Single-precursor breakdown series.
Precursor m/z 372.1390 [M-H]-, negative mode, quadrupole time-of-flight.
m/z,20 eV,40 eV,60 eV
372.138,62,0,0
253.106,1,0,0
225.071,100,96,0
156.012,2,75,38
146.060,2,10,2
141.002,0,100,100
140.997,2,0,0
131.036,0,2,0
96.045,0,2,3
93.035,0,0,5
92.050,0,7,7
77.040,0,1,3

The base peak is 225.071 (C10H13N2O2S-) when the collision energy is low and 141.002 (C6H5O2S-) when it is high.
{"fragments": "225.071 C10H13N2O2S-; 156.012 C6H6NO2S-; 146.060 C9H8NO-; 141.002 C6H5O2S-", "formula": "C19H23N3O3S", "smiles": "O=C(CCN1CCN(S(=O)(=O)c2ccccc2)CC1)Nc1ccccc1"}
